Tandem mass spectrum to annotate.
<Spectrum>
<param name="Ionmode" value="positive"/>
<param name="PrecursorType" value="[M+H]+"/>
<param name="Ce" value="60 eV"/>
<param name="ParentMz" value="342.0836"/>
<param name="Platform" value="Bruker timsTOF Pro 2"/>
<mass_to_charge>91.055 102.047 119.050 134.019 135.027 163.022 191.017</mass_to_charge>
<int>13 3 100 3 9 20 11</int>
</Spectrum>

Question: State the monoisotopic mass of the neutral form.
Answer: 341.0756
Question: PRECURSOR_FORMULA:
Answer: C15H20NO4S2+
Question: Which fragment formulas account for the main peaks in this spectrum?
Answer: 191.017 C10H7O2S+, 163.022 C9H7OS+, 135.027 C8H7S+
Question: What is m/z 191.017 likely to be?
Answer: C10H7O2S+
Question: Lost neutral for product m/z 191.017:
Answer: C5H13NO2S
Question: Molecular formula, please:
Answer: C15H19NO4S2
Question: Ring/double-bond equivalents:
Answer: 7
Question: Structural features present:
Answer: amide; furan; thiophene
Question: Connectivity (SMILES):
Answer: Cc1ccc(-c2ccc(C(=O)NCC(C)(C)S(C)(=O)=O)s2)o1
